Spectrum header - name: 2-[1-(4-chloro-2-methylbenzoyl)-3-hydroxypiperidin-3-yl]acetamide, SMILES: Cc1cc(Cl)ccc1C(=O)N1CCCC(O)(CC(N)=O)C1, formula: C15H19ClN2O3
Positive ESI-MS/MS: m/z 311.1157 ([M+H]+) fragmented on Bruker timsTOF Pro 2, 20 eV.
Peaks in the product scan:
peakList <- data.frame(mz = c(82.0662, 96.0825, 141.1033, 153.0106, 248.0838, 276.0781, 293.1059, 311.1158),
  RelativeIntensity = c(7, 4, 25, 100, 7, 33, 13, 29))
CCS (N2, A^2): 169.2
